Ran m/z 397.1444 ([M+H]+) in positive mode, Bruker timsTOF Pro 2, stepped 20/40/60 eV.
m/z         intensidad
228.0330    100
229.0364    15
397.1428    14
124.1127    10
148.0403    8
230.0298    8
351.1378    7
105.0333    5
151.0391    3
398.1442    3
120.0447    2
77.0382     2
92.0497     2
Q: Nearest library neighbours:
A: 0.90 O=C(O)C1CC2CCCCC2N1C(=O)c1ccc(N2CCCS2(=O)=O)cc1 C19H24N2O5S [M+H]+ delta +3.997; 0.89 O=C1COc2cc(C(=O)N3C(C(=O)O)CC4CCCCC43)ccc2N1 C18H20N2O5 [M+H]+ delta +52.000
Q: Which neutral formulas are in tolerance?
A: C23H21FO5 (-0.5 ppm), C19H17F5N4 (-0.5 ppm), C16H18F2N6O4 (+3.4 ppm), C18H24N2O6S (+4.1 ppm), C9H23F3N8O2S2 (+8.5 ppm); 160 CHNOPSFCl formulas within 10 ppm
Q: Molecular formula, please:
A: C18H24N2O6S
Q: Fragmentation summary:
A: 351.1378 C17H23N2O4S+, 228.0330 C9H10NO4S+, 148.0403 C8H6NO2+, 124.1127 C8H14N+, 105.0333 C7H5O+
Q: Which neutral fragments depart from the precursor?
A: CH2O2 (formic acid (or H2O + CO)) to 351.1378
Q: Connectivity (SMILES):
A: c1(OC)ccc(C(=O)N2C(C(=O)O)CC3CCCCC32)cc1S(=O)(=O)NC
